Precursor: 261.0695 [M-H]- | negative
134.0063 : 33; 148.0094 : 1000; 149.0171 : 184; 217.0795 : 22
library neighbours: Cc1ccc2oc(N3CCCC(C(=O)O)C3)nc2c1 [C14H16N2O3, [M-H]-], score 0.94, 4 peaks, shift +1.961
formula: C13H14N2O2S
fragments: 149.0171 C7H5N2S-; 148.0094 C7H4N2S-; 134.0063 C7H4NS-
rdbe: 8
smiles: O=C(O)C1CCCN(c2nc3ccccc3s2)C1
instrument: Orbitrap ID-X
collision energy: NCE 60%
